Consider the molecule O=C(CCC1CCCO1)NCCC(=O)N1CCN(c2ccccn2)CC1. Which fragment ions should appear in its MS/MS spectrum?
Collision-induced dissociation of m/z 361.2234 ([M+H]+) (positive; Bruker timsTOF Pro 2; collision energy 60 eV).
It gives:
Peak m/z     Abund (%)    annotation
121.076      100          C7H9N2+
85.028       49           C4H5O2+
127.076      43           C7H11O2+
81.070       34           C6H9+
147.092      32           C9H11N2+
164.119      24           C9H14N3+
79.054       17           C6H7+
109.065      10           C7H9O+
78.034       8            C5H4N+
81.034       7            C5H5O+
94.065       5            C6H8N+
119.061      4            C7H7N2+
95.061       4            C5H7N2+
98.060       4            C5H8NO+
Ion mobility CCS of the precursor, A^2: 177.8
